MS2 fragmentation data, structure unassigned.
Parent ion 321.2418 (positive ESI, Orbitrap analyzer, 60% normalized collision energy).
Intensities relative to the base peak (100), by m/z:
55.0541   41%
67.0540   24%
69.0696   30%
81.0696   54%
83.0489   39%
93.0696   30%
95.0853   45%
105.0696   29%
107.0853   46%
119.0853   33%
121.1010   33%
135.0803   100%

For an [M+H]+ ion, the uncharged species has mass 321.2418 - 1.0073 = 320.2345 Da.
Filtering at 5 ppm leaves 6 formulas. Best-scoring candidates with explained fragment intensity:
C18H34F2S -1.3 ppm, 39%
C14H33N4O2P +1.3 ppm, 46%
C20H32O3 -1.9 ppm, 100%
C13H29FN6O2 +2.9 ppm, 46%
C13H32N6OS -4.1 ppm, 46%
Fragment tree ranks C20H32O3 first (-1.9 ppm, RDBE 5).
My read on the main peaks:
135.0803 C9H11O+, loss of C11H22O2
119.0853 C9H11+, loss of C11H22O3
107.0853 C8H11+, loss of C12H22O3
95.0853 C7H11+, loss of C13H22O3
83.0489 C5H7O+, loss of C15H26O2
81.0696 C6H9+, loss of C14H24O3
55.0541 C4H7+, loss of C16H26O3
Possible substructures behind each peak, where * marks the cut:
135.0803 *CC1(C)C(C)=CC(=O)CC1*
Best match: DITERPENE DERIV 329 (C20H32O3), SMILES CC1=CC(=O)CC2C1(C)CCC(C)C2(C)CCC(C)CC(=O)O
